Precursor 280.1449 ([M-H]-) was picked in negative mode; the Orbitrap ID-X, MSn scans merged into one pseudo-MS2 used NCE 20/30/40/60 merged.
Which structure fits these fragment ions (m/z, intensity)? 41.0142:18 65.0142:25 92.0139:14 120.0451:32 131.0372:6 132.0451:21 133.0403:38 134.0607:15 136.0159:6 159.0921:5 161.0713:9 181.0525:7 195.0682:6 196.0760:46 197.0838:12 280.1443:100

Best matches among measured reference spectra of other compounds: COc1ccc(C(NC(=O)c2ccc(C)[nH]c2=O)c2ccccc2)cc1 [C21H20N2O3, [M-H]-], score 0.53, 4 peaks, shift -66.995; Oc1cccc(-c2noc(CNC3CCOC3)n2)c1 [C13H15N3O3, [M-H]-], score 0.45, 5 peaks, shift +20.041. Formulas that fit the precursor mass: C9H23N5O3S (+0.1 ppm), C7H17F2N9O (-0.8 ppm), C17H19N3O (-2.3 ppm), C12H19F4N3 (+2.4 ppm), C10H16FN9 (+3.2 ppm); 6 CHNOPSFCl formulas within 5 ppm. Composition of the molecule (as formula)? C17H19N3O. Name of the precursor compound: phentolamine. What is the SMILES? Cc1ccc(N(CC2=NCCN2)c2cccc(O)c2)cc1.
